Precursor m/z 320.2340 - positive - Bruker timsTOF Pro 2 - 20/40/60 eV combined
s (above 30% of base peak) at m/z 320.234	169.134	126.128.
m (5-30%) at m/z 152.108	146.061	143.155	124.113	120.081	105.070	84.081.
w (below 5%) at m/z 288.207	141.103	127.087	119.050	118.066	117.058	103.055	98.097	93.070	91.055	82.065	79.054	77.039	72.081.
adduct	[M+H]+
diagnostic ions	91.055 = benzyl/tropylium; 84.081 = tetrahydropyridinium (piperidine type)
formula	C18H29N3O2
smiles	CCCN1CCC(NC(=O)NCc2ccccc2COC)CC1
